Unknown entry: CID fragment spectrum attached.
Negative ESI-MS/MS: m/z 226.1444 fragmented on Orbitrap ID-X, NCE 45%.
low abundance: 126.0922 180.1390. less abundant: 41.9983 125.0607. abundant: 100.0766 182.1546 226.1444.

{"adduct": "[M-H]-", "formula": "C12H21NO3", "smiles": "CC(C)(C)C(=O)NC1CCC(C(=O)O)CC1"}
